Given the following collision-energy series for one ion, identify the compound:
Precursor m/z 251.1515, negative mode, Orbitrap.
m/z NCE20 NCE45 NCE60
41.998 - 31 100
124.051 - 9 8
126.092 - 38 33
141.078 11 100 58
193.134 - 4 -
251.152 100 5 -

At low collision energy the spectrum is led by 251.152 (C12H19N4O2-); at high energy, 41.998 (CNO-) takes over.
Which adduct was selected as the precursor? [M-H]-. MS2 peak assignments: 141.078 C5H9N4O-; 126.092 C7H12NO-; 41.998 CNO-. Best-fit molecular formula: C12H20N4O2. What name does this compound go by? N-[3-(5-oxo-2,5-dihydro-1H-1,2,4-triazol-3-yl)propyl]cyclohexanecarboxamide. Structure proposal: O=C(NCCCc1n[nH]c(=O)[nH]1)C1CCCCC1.
